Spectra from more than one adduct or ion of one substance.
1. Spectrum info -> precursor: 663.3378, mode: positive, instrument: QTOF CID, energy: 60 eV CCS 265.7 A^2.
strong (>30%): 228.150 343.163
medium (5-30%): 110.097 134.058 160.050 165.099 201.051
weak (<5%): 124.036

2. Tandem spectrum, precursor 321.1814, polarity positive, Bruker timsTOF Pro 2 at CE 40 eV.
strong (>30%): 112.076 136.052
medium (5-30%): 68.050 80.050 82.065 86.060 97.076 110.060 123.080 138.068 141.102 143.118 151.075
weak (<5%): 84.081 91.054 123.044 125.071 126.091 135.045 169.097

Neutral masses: 320.1743 from 663.3378 as [2M+Na]+; 320.1741 from 321.1814 as [M+H]+.
- Elemental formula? C17H24N2O4
- Fragment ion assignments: from the [2M+Na]+ precursor, 343.163 C17H24N2NaO4+, 165.099 C7H14N2NaO+, 134.058 C6H9NNaO+, 110.097 C7H12N+
- Putative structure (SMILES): C1COC2CN(C(=O)COc3ccc(C)cc3OC)CC2N1C
